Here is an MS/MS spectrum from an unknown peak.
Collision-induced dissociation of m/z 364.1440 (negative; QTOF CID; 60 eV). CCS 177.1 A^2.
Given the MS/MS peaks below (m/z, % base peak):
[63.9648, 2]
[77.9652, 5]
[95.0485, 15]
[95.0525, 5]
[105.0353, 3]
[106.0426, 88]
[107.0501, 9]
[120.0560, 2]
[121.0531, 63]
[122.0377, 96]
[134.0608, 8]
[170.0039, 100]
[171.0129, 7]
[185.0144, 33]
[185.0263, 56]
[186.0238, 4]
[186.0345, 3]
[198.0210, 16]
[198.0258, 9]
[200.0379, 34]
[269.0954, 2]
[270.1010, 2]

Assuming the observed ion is [M-H]-, M is 364.1440 + 1.0073 = 365.1513 Da.
Formula: C16H23N5O3S, -2.4 ppm, RDBE 8 (one of 72 candidates at 10 ppm).
Key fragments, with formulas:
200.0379 C8H10NO3S-, loss of C8H12N4
185.0263 C8H9O3S-, loss of C8H13N5
121.0531 C5H5N4-, loss of C11H17NO3S
107.0501 C7H7O-, loss of C9H15N5O2S
106.0426 C5H4N3-, loss of C11H18N2O3S
For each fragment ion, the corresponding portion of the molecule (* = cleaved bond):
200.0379 *N(*)S(=O)(=O)c1ccc(OC)c(C)c1
185.0263 *S(=O)(=O)c1ccc(OC)c(C)c1
We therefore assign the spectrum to C1CN(Cc2n[nH]c(C)n2)CCN1S(=O)(=O)c1ccc(OC)c(C)c1, a compound of formula C16H23N5O3S.
